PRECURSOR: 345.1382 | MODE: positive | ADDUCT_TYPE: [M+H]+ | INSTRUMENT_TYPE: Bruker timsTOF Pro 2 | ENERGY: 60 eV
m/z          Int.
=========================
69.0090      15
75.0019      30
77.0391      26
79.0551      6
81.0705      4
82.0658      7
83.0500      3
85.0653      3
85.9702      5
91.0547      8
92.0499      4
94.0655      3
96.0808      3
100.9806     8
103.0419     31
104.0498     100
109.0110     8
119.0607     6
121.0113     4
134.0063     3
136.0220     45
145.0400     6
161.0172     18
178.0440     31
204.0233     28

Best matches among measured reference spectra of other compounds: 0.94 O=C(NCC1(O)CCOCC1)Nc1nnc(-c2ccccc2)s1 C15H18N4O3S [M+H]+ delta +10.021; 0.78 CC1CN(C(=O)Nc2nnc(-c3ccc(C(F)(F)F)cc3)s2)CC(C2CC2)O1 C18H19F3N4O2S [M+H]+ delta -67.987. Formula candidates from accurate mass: C17H20N4O2S (+0.7 ppm), C14H21FN4O3S (-2.7 ppm), C12H21ClN8S (+3.1 ppm), C14H18F2N4O4 (+3.8 ppm), C21H22ClFO (-9.9 ppm); 72 CHNOPSFCl formulas within 10 ppm. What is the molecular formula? C17H20N4O2S. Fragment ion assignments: 204.0233 C9H6N3OS+, 178.0440 C8H8N3S+, 104.0498 C7H6N+, 103.0419 C7H5N+, 77.0391 C6H5+. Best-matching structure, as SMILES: O=C(Nc1nnc(-c2ccccc2)s1)NC1(C2CCCCO2)CC1.
